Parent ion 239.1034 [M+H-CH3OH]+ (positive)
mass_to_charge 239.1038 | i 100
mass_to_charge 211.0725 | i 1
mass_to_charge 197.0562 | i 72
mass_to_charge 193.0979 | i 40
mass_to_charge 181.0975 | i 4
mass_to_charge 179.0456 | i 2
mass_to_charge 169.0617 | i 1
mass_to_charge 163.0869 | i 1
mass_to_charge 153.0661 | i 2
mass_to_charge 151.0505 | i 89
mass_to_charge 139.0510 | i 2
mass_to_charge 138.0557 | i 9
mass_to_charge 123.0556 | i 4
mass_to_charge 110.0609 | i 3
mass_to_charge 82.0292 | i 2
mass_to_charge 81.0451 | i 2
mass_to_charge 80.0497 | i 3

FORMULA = C12H18N2O5
NAME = 4-methoxy-2-{[3-(propan-2-yl)-1,2-oxazol-5-yl]formamido}butanoic acid
SMILES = COCCC(NC(=O)c1cc(C(C)C)no1)C(=O)O
INSTRUMENT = Bruker timsTOF Pro 2
COLLISION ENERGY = 20 eV
CCS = 165.7
